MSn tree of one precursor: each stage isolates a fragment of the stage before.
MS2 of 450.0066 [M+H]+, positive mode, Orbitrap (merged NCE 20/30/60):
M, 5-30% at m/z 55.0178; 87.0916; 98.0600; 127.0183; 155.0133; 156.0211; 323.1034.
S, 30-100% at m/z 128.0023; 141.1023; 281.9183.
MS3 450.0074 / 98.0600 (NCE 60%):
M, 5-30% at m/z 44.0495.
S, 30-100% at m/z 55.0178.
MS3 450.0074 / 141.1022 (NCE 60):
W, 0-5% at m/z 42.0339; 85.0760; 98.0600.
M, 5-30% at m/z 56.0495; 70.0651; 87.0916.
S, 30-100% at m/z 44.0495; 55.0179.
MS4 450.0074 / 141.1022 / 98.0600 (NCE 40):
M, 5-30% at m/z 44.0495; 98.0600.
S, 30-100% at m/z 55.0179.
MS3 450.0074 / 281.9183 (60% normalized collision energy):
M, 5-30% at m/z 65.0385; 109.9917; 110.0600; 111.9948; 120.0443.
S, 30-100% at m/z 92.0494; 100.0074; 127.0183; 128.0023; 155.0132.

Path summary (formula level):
C15H18ClIN3O3+, minus C10H10ClIN2O2 gives C5H8NO+
C15H18ClIN3O3+, minus C8H5ClINO2 gives C7H13N2O+, minus C2H5N gives C5H8NO+
C15H18ClIN3O3+, minus C8H12N2O2 gives C7H6ClINO+
- Proposed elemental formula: C15H17ClIN3O3
- Which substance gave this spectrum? K-Ras(G12C) inhibitor 12
- Putative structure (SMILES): C=CC(=O)N1CCN(C(=O)CNc2cc(I)c(Cl)cc2O)CC1
